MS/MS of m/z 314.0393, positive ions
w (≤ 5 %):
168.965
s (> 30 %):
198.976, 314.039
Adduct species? [M+H]+. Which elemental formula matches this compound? C13H16BrNO3. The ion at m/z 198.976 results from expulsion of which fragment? C5H9NO2. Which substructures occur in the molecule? carboxylic acid; methoxy; tertiary amine; benzene ring; pyrrolidine; aryl bromide. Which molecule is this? (2R)-1-[(5-bromo-2-methoxyphenyl)methyl]pyrrolidine-2-carboxylic acid. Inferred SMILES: COc1ccc(Br)cc1CN1CCCC1C(=O)O. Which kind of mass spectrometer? Bruker timsTOF Pro 2. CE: 20 eV. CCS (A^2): 160.1.
